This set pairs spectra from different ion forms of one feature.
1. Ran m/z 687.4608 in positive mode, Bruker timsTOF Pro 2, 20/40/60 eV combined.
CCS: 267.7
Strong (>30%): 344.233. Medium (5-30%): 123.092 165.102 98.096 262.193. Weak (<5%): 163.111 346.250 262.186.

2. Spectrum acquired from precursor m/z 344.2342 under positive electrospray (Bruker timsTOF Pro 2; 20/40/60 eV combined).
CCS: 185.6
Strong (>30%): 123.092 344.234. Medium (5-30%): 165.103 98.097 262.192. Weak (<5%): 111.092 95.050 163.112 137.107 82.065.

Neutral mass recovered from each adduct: 343.2268 from 687.4608 as [2M+H]+, 343.2269 from 344.2342 as [M+H]+.
1. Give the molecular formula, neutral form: C20H29N3O2
2. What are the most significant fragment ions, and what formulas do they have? from the [M+H]+ precursor, 262.192 C15H24N3O+; 165.103 C9H13N2O+; 123.092 C7H11N2+; 111.092 C6H11N2+; 98.097 C6H12N+
3. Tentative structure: c1cc(C)oc1C1CCCCCN1C(=O)CCc1c(C)nn(C)c1C
